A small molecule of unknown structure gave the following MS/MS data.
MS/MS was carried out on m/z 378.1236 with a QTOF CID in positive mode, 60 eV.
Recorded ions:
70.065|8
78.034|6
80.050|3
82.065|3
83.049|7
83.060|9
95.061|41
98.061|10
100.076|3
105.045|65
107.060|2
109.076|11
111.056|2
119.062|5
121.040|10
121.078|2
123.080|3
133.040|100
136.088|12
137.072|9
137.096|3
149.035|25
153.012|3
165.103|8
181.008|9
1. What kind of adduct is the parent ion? [M+H]+
2. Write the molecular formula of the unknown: C16H19N5O4S
3. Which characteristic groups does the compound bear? sulfonamide, benzene ring, imidazole, pyrazole
4. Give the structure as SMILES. Cn1cc(C2OCCCC2NS(=O)(=O)c2ccc3[nH]c(=O)[nH]c3c2)cn1
